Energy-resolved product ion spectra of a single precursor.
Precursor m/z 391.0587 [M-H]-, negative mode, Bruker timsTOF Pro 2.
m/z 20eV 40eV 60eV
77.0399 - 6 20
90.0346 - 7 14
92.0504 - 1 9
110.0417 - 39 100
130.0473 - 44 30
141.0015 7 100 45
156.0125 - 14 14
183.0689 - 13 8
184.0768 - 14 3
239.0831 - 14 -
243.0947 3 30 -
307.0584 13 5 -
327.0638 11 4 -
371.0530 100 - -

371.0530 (C15H13F2N2O5S-) dominates at low energy and 110.0417 (C6H5FN-) at high energy.
Top-ranked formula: C15H15F3N2O5S. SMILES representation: C(F)(F)(F)C1=CCN(C(=O)CNS(=O)(=O)c2ccc(C(=O)O)cc2)CC1.
